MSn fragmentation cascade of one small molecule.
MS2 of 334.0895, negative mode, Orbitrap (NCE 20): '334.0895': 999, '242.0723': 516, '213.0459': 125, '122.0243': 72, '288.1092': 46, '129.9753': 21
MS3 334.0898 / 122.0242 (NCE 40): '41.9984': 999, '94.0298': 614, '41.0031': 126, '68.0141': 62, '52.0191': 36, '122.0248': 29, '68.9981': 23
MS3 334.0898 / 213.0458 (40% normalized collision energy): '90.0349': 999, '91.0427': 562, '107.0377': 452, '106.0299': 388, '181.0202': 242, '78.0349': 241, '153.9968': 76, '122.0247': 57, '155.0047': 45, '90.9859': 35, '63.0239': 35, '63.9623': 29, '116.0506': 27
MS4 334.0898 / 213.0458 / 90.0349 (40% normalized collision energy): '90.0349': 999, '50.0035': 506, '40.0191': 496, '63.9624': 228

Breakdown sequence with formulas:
C12H20N3O4S2-, minus C3H9N2OS gives C9H11NO3S-, minus C3H7O3S gives C6H4N-
Adduct	[M-H]-
Formula	C12H21N3O4S2
Smiles	CN=S(=O)(c1ccc(NS(=O)(=O)CCOC)cc1)N(C)C
